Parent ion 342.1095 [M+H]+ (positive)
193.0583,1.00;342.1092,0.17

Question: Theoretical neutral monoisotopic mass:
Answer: 341.1010
Question: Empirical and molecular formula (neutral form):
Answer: C15H17F2N3O2S
Question: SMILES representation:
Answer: CC1CN(Cc2ccn(-c3ccc(F)cc3F)n2)CCS1(=O)=O
Question: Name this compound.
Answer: 4-{[1-(2,4-difluorophenyl)-1H-pyrazol-3-yl]methyl}-2-methyl-1lambda6-thiomorpholine-1,1-dione
Question: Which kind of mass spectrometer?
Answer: Bruker timsTOF Pro 2
Question: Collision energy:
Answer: 20 eV
